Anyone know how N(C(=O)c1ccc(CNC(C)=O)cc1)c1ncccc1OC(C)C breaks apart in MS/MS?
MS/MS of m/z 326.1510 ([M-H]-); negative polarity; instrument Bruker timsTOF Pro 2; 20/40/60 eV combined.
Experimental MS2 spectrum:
peaks = {
    107.025: (3, "C5H3N2O-"),
    135.020: (100, "C6H3N2O2-"),
    266.093: (24, "C15H12N3O2-"),
    283.096: (79, "C15H13N3O3-"),
    284.104: (90, "C15H14N3O3-"),
    326.151: (91, "C18H20N3O3-")
}
